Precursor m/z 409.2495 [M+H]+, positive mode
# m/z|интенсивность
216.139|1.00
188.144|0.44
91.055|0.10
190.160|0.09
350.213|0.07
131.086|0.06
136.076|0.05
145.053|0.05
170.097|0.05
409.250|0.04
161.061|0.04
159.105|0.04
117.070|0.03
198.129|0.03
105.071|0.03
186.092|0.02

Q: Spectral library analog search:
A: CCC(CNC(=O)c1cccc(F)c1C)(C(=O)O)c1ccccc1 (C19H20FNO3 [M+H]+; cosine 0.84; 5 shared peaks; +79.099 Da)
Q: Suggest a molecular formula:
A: C25H32N2O3
Q: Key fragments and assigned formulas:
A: 216.139 C14H18NO+, 188.144 C13H18N+, 91.055 C7H7+
Q: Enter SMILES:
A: CCC(c1ccccc1)C1CCCN1C(=O)CC(NC(C)=O)c1ccc(OC)cc1
Q: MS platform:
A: Bruker timsTOF Pro 2
Q: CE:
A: stepped 20/40/60 eV
Q: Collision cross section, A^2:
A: 200.3
